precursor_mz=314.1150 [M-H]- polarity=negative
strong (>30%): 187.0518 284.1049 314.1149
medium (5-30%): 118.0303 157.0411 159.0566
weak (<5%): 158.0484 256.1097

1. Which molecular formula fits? C16H17N3O4
2. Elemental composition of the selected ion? C16H16N3O4-
3. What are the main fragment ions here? 284.1049 C15H14N3O3-; 187.0518 C10H7N2O2-; 157.0411 C9H5N2O-
4. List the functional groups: amide, benzene ring, pyrazole
5. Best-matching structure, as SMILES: CC1(CNC(=O)c2cc(-c3ccc4c(c3)OCO4)n[nH]2)COC1
6. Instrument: Bruker timsTOF Pro 2
7. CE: 20/40/60 eV combined
8. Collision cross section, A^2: 182.9
